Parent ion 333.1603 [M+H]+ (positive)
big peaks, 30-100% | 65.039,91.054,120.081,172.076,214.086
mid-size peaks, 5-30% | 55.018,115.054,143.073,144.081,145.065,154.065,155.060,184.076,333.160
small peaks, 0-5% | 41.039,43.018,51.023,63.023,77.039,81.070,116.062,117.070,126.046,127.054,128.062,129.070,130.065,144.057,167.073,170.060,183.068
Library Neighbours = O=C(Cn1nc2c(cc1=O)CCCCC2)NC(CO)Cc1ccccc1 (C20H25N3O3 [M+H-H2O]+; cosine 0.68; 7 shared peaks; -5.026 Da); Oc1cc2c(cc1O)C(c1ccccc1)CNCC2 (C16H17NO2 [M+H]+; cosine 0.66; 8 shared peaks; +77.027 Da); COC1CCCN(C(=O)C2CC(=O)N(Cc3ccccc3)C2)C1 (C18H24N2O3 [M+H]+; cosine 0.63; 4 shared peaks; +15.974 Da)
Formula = C21H20N2O2
Fragments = 214.086 C13H12NO2+, 172.076 C11H10NO+, 120.081 C8H10N+, 91.054 C7H7+, 55.018 C3H3O+
Diagnostic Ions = 91.054 = benzyl/tropylium
Class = Organoheterocyclic compounds > Benzoxazines
Groups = amide, tertiary amine, benzene ring
Smiles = CC(=O)Nc1cccc2ccc3c(c12)CN(Cc1ccccc1)CO3
Name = N-(2-benzyl-2,3-dihydro-1H-naphtho[1,2-e][1,3]oxazin-10-yl)acetamide
Instrument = Orbitrap ID-X, MSn scans merged into one pseudo-MS2
Collision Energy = NCE 20/30/40/60 merged
